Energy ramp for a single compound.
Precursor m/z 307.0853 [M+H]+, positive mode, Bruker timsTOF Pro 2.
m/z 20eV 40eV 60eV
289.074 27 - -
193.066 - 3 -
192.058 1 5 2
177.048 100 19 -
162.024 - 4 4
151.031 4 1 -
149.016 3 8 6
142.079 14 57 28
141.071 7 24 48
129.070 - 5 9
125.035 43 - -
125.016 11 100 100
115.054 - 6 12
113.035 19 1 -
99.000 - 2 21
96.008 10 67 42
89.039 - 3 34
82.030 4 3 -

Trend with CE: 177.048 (C11H10Cl+) dominant early, 125.016 (C7H6Cl+) dominant late.
Question: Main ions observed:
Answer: 289.074 C15H14ClN2O2+, 177.048 C11H10Cl+, 142.079 C11H10+, 141.071 C11H9+, 125.035 C5H5N2O2+, 125.016 C7H6Cl+, 115.054 C9H7+, 113.035 C4H5N2O2+
Question: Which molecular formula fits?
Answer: C15H15ClN2O3
Question: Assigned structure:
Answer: O=C(c1ccon1)N1CCC(O)(Cc2cccc(Cl)c2)C1
Question: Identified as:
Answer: 3-[(3-chlorophenyl)methyl]-1-(1,2-oxazole-3-carbonyl)pyrrolidin-3-ol
